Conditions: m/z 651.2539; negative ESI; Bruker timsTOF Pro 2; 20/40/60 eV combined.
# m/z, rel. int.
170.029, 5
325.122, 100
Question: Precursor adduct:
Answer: [2M-H]-
Question: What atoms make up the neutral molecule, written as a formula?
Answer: C15H22N2O4S
Question: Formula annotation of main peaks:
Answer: 325.122 C15H21N2O4S-, 170.029 C7H8NO2S-
Question: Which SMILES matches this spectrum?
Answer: CNS(=O)(=O)c1cccc(C(=O)NC2CCOC(C)(C)C2)c1
